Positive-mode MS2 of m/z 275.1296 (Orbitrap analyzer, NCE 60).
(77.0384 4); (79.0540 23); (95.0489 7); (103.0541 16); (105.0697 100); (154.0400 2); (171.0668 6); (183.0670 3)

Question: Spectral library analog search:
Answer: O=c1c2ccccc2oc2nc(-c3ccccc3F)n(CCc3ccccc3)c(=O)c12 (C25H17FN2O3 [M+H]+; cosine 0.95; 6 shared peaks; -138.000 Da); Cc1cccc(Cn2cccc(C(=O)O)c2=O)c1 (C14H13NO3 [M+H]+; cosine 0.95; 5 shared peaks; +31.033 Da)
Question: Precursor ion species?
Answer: [M+H]+
Question: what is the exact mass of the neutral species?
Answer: 274.1218
Question: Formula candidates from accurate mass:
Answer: C10H20F2O6 (-1.7 ppm), C17H14N4 (+1.7 ppm), C13H19FO5 (+2.5 ppm), C6H17ClF2N8 (-3.5 ppm); 11 CHNOPSFCl formulas within 5 ppm
Question: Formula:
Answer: C17H14N4
Question: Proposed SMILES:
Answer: c1ccccc1CCNc1ncnc2ccc(C#N)cc12
Question: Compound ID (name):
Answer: Senexin A
